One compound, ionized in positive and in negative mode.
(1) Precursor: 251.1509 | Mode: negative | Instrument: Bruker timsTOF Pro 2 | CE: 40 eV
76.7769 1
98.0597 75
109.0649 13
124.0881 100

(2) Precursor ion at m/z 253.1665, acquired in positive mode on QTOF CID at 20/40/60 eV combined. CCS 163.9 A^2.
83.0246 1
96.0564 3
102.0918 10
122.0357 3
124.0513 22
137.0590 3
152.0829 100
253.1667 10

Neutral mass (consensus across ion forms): 252.1582 from 251.1509 as [M-H]-; 252.1592 from 253.1665 as [M+H]+
formula: C12H20N4O2
fragments: from the [M-H]- precursor, 124.0881 C6H10N3-; 98.0597 C5H8NO-
smiles: N1(C(=O)Nc2cc(CC)nn2C)CCC(CO)C1
